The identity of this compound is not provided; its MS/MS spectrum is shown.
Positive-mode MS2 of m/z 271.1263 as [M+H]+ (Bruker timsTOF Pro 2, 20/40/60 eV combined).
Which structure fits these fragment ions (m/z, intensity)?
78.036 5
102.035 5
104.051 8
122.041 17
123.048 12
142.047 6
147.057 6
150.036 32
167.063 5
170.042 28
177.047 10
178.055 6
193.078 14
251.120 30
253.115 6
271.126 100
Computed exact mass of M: 270.1180. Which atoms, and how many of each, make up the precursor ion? C13H17F2N2O2+. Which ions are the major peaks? 253.115 C13H15F2N2O+; 251.120 C13H16FN2O2+; 170.042 C8H6F2NO+. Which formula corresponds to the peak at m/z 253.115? C13H15F2N2O+. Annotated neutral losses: H2O (water) to 253.115, FH (hydrogen fluoride) to 251.120. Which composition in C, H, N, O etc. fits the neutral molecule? C13H16F2N2O2. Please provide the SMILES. CC1(O)CC(NC(=O)c2ccc(C(C)(F)F)nc2)C1.
